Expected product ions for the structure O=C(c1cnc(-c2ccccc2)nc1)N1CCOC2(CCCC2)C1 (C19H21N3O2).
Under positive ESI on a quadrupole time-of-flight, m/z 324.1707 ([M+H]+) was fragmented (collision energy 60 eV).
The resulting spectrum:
77.039[219] C6H5+; 79.055[182] C6H7+;
81.070[271] C6H9+; 82.029[679] C4H4NO+;
91.054[75] C7H7+; 104.050[999] C7H6N+;
115.055[263]; 116.050[80] C8H6N+;
118.066[288] C8H8N+; 128.050[263];
140.051[70] C10H6N+; 142.066[685];
155.061[116] C10H7N2+; 156.067[75] C10H8N2+;
157.076[128] C10H9N2+; 185.071[516] C11H9N2O+
